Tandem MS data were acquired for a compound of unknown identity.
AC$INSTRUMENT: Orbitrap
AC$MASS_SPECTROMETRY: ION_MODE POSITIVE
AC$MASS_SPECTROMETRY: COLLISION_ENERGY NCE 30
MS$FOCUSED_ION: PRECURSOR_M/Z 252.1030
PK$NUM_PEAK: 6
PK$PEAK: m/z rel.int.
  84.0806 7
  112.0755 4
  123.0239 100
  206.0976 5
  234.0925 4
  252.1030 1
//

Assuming [M+H]+, what neutral mass results? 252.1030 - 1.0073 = 251.0957 Da.
5 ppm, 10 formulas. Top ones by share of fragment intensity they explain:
C13H14FNO3 -0.2 ppm, 100%
C6H14FN7OS -2.9 ppm, 12%
C10H15F2NO4 -4.7 ppm, 12%
C13H14FNO3 accounts for the largest share of fragment intensity and is selected (-0.2 ppm, RDBE 7).
Can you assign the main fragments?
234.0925 C13H13FNO2+, loss of water (H2O)
206.0976 C12H13FNO+, loss of formic acid (or H2O + CO) (CH2O2)
123.0239 C7H4FO+, loss of C6H11NO2
112.0755 C6H10NO+, loss of C7H5FO2
84.0806 C5H10N+, loss of C8H5FO3; tetrahydropyridinium (piperidine type)
The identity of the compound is O=C(O)C1CCCN(C(=O)c2ccc(F)cc2)C1, formula C13H14FNO3.
